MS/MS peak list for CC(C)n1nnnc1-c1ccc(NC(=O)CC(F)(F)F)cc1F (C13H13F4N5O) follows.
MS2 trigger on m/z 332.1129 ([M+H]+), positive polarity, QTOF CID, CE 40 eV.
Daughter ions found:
[247.049,1.00];[290.066,0.42] <C10H8F4N5O+>;[138.035,0.38] <C7H5FNO+>;[262.061,0.33];[137.051,0.16];[150.047,0.16];[125.052,0.07];[178.042,0.06];[221.047,0.06];[132.056,0.04]
[181.053,0.04];[111.048,0.03];[152.062,0.03]
CCS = 173.6
